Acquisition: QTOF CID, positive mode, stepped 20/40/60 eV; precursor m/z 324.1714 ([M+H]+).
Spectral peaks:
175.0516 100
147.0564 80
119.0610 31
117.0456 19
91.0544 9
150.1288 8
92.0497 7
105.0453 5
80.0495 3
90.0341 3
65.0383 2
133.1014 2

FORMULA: C19H21N3O2
NAME: 2-(3-cyano-4-methyl-2-oxo-1,2-dihydropyridin-1-yl)-N-(2-methyl-2-phenylpropyl)acetamide
SMILES: Cc1ccn(CC(=O)NCC(C)(C)c2ccccc2)c(=O)c1C#N
